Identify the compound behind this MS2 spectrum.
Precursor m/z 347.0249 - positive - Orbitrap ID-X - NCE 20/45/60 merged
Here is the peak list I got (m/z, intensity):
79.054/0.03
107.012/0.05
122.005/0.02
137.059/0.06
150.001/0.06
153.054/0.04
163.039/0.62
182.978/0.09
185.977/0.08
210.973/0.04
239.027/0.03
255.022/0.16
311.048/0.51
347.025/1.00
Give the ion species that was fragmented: [M+H]+. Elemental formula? C16H11ClN2O3S. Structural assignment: O=C(Nc1ccc(Cl)c2ncsc12)c1ccc2c(c1)OCCO2. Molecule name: N-(4-chloro-1,3-benzothiazol-7-yl)-2,3-dihydro-1,4-benzodioxine-6-carboxamide.
